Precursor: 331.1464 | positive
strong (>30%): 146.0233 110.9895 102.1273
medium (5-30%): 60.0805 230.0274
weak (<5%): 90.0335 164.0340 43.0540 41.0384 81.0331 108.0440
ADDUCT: [M+H]+
FORMULA: C18H22N2O2S
PRECURSOR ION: C18H23N2O2S+
SMILES: CCCN(CCC)C(=O)c1ccccc1NC(=O)c1cccs1
NAME: N-[2-(dipropylcarbamoyl)phenyl]thiophene-2-carboxamide
INSTRUMENT: Orbitrap ID-X
COLLISION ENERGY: NCE 60%
